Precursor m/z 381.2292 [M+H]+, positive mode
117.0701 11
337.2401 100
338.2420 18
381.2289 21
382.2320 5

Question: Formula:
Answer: C22H28N4O2
Question: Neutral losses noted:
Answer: CO2 (carbon dioxide) to 337.2401
Question: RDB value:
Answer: 11
Question: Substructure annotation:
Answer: carboxylic acid, tertiary amine, benzene ring, piperazine, pyrimidine
Question: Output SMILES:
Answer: C1CN(CC=Cc2ccccc2)CCN1c1cc(C(C)(C)C)nc(C(=O)O)n1
Question: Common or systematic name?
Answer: 4-tert-butyl-6-[4-(3-phenylprop-2-en-1-yl)piperazin-1-yl]pyrimidine-2-carboxylic acid
Question: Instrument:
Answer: Bruker timsTOF Pro 2
Question: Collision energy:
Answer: 20 eV
Question: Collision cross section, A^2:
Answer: 210.5
